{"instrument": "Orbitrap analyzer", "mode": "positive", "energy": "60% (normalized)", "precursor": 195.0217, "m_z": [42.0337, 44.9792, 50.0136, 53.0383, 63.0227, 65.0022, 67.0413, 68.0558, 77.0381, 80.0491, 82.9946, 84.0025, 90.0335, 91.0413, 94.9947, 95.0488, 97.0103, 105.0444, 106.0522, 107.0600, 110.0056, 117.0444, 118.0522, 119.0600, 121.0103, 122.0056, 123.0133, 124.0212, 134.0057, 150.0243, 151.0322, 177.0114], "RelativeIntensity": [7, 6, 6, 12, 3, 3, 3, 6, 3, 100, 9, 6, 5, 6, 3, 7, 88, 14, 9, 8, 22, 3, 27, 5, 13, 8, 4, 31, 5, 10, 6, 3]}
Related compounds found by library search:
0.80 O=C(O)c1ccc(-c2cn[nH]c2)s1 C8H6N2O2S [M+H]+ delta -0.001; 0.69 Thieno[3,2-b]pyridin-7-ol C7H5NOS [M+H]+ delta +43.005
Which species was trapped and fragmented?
[M+H]+
Possible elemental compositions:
C6H8FO4P (0.0 ppm), C7H8ClFO3 (-0.9 ppm), C5H4F2N2O4 (+2.6 ppm), C8H6N2O2S (-3.0 ppm), C10H7ClO2 (+5.0 ppm)
Deduce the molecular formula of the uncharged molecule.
C8H6N2O2S
Q: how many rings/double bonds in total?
7
Annotated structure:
O=C(O)c1ccc(-c2ccn[nH]2)s1
